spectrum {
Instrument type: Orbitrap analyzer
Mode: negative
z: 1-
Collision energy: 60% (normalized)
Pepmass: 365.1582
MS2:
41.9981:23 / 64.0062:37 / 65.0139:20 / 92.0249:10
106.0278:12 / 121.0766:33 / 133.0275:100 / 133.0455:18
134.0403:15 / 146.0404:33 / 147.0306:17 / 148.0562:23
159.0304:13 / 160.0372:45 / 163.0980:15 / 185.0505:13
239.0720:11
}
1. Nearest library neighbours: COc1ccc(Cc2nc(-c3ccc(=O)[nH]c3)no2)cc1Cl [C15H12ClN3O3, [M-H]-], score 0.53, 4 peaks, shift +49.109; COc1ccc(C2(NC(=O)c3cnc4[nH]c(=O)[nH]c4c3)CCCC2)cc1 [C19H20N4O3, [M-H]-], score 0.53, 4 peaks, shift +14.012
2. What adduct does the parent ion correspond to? [M-H]-
3. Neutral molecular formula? C18H21F3N4O
4. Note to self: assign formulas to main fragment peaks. 146.0404 C9H5FN-; 121.0766 C7H9N2-; 64.0062 C3N2-
5. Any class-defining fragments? 41.9981 = cyanate
6. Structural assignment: CC(C)Cn1ncc(NC(=O)N2CCc3cc(F)ccc3C2)c1C(F)F
